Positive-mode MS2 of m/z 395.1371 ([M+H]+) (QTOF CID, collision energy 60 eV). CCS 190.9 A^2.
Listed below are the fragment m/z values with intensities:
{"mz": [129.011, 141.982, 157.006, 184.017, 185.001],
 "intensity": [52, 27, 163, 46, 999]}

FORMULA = C19H23ClN2O5
SMILES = COc1cc(C(=O)N2CC3CC4CC3C2C4OC)cc(Cl)c1OCC(N)=O
